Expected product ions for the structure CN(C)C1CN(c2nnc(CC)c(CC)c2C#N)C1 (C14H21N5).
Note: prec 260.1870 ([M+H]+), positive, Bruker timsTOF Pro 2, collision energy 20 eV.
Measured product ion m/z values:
Product m/z: 84.081, 189.114, 201.114, 203.128, 215.129, 217.146, 260.187
Relative: 6, 93, 5, 4, 42, 32, 100
ann: C5H10N+, C10H13N4+, C11H13N4+, C11H15N4+, C12H15N4+, C12H17N4+, C14H22N5+
CCS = 165.4
